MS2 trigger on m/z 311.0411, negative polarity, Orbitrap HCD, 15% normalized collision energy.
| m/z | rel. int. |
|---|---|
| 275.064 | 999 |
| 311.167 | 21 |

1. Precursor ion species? [M+Cl]-
2. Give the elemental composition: C11H11F3N2O3
3. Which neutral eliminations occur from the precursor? ClH (hydrogen chloride) to 275.064
4. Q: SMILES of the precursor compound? CC(C)C(=O)Nc1ccc([N+](=O)[O-])c(C(F)(F)F)c1
5. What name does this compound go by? flutamide
